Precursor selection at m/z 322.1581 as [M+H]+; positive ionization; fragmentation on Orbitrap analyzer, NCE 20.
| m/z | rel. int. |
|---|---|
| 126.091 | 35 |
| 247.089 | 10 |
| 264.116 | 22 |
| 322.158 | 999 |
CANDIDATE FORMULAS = C16H23N3O2S (-0.9 ppm), C16H20F5N (-2.4 ppm), C13H21F2N3O4 (+2.5 ppm), C24H19N (-2.9 ppm); 15 CHNOPSFCl formulas within 5 ppm
FORMULA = C16H23N3O2S
GROUPS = thiophene; pyrimidine
SMILES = CCCCCc1nc2sc3c(c2c(=O)n1N)CC(C)(C)OC3
NAME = 3-amino-6,6-dimethyl-2-pentyl-3,5,6,8-tetrahydro-4H-pyrano[4',3':4,5]thieno[2,3-d]pyrimidin-4-one
